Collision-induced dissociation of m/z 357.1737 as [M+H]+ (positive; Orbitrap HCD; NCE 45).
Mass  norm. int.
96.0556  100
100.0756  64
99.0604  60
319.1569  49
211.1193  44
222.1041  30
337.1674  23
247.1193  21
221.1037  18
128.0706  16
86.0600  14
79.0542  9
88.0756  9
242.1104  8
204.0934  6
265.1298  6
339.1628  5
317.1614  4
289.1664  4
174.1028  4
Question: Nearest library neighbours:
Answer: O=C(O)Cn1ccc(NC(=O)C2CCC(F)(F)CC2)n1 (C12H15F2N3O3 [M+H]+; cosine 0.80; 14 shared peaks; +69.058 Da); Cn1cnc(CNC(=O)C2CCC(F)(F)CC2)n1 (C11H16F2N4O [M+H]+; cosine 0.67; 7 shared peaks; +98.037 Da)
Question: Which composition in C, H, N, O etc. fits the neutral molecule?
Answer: C16H22F2N4O3
Question: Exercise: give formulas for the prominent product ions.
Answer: 337.1674 C16H22FN4O3+, 319.1569 C16H20FN4O2+, 247.1193 C12H15N4O2+, 222.1041 C11H13FN3O+, 211.1193 C9H15N4O2+, 100.0756 C5H10NO+, 99.0604 C6H8F+, 96.0556 C4H6N3+
Question: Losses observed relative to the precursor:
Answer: FH (hydrogen fluoride) to 337.1674
Question: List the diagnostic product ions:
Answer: 100.0756 = methylene-morpholinium
Question: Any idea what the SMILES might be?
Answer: O=C(Nc1ccn(CC(=O)N2CCOCC2)n1)C1CCC(F)(F)CC1
